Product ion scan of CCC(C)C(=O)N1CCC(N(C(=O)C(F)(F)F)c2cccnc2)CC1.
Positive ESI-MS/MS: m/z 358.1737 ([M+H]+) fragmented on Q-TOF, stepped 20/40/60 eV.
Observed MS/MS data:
82.065 | 6.2
84.081 | 29.7
85.065 | 4.3
105.045 | 2.3
121.040 | 13.2
143.042 | 8.1
168.139 | 2.1
191.043 | 23.4
274.117 | 100.0
358.174 | 52.0
